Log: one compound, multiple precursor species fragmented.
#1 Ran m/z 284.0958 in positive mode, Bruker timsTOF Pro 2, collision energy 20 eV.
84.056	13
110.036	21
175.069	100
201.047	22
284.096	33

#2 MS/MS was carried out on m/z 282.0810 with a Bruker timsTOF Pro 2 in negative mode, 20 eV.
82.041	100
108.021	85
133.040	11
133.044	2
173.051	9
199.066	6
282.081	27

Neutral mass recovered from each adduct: 283.0885 from 284.0958 as [M+H]+, 283.0883 from 282.0810 as [M-H]-.
formula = C11H11F2N5O2
fragments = from the [M-H]- precursor, 133.040 C7H5N2O-, 108.021 C4H2N3O-, 82.041 C3H4N3-
smiles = O=C(Nc1cn[nH]c1)Nc1cccc(OCC(F)F)n1
